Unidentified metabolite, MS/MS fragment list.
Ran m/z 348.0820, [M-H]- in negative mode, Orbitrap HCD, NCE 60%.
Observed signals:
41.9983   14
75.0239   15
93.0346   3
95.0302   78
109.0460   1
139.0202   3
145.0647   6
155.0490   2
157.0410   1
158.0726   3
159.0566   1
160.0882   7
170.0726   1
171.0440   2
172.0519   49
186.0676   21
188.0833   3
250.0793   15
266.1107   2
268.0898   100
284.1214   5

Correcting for [M-H]-, the parent compound comes out at 348.0820 + 1.0073 = 349.0893 Da.
Note: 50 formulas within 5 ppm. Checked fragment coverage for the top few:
C16H16FN3O3S -1.0 ppm, 100%
C13H14F3N3O5 +2.1 ppm, 98%
C9H13F2N9O2S +3.4 ppm, 94%
The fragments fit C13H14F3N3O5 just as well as C16H16FN3O3S, but the true formula is C16H16FN3O3S (-1.0 ppm, RDBE 10).
So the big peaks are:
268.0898 C15H11FN3O-, loss of CH4O2S
250.0793 C15H9FN3-, loss of CH6O3S
95.0302 C6H4F-, loss of C10H11N3O3S
75.0239 C6H3-, loss of C10H12FN3O3S
41.9983 CNO-, loss of C15H15FN2O2S; cyanate
The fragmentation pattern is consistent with Cc1cc2c(cc1NC(=O)c1cccc(F)c1)N(C)S(=O)(=O)N2C, formula C16H16FN3O3S.
